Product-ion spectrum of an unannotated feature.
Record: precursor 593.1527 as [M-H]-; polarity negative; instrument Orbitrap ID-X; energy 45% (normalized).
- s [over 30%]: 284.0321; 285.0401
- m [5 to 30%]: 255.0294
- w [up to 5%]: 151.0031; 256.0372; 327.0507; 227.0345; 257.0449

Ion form [M-H]-; neutral M computed as 593.1527 + 1.0073 = 594.1600.
5 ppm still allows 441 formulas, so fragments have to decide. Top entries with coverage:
C24H37Cl2N4O5PS +0.1 ppm, 100%
C32H26F4N2O3S -0.1 ppm, 100%
C24H22F4N8O6 +0.2 ppm, 100%
C28H26N4O11 +0.3 ppm, 100%
C27H30O15 +2.5 ppm, 100%
Result: C27H30O15 (+2.5 ppm, RDBE 13). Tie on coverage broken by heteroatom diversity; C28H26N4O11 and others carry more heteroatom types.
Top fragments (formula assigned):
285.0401 C15H9O6-, loss of C12H20O9
284.0321 C15H8O6-, loss of C12H21O9
255.0294 C14H7O5-, loss of C13H22O10
The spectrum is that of Kaempferol 3-robinobioside, C27H30O15, SMILES C1(C)OC(OCC2OC(Oc3c(-c4ccc(O)cc4)oc4cc(O)cc(O)c4c3=O)C(O)C(O)C2O)C(O)C(O)C1O.
Natural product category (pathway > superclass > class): Shikimates and Phenylpropanoids > Flavonoids > Flavonols
